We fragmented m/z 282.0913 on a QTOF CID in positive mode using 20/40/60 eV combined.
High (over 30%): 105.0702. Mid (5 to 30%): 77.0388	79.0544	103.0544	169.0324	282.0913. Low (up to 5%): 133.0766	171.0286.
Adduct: [M+H]+
Neutral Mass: 281.0834
Precursor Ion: C12H16N3O3S+
Fragments: 169.0324 C8H9O2S+, 105.0702 C8H9+, 77.0388 C6H5+
Diagnostic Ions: 77.0388 = phenyl
Formula: C12H15N3O3S
Rdbe: 7
Groups: sulfonamide; benzene ring
Smiles: CCc1nnc(NS(=O)(=O)c2ccc(C)cc2C)o1
